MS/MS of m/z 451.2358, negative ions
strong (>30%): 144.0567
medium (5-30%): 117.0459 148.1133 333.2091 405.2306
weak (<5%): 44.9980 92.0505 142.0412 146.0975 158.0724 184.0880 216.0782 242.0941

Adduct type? [M+HCOO]-
Which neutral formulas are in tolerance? C21H39FO2S2 (+0.1 ppm), C16H32ClFN8O (+1.1 ppm), C24H30N4O2 (+1.8 ppm), C16H31F5N4O2 (+2.2 ppm); 28 CHNOPSFCl formulas within 5 ppm
Molecular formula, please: C24H30N4O2
Annotated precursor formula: C25H31N4O4-
Which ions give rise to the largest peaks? 333.2091 C21H25N4-, 148.1133 C10H14N-, 144.0567 C8H6N3-
Give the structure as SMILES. CCCCN(CCCNc1nc(C(=O)OCC)nc2ccccc12)c1ccccc1
Instrument: Orbitrap ID-X
Collision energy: 60% (normalized)
